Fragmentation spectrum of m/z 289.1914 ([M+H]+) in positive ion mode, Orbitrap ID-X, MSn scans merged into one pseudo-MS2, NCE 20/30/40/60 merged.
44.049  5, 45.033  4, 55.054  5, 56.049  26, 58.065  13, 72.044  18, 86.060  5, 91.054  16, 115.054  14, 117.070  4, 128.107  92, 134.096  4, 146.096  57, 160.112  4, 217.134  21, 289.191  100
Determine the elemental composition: C17H24N2O2
Which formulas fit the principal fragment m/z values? 217.134 C13H17N2O+, 146.096 C10H12N+, 128.107 C7H14NO+, 115.054 C9H7+, 91.054 C7H7+, 72.044 C3H6NO+, 58.065 C3H8N+, 56.049 C3H6N+
What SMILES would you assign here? CC1(C)COCCN1CC(=O)Nc1ccc2c(c1)CCC2
